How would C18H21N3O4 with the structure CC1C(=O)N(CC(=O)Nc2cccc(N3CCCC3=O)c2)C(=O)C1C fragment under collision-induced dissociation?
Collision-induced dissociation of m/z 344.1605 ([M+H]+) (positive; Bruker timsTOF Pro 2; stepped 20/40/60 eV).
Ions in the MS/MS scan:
83.050 5 C5H7O+
112.076 12 C6H10NO+
140.071 48 C7H10NO2+
168.066 9 C8H10NO3+
177.103 100 C10H13N2O+
189.103 5 C11H13N2O+
326.151 8 C18H20N3O3+
344.161 15 C18H22N3O4+
Ion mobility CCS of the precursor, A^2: 182.8
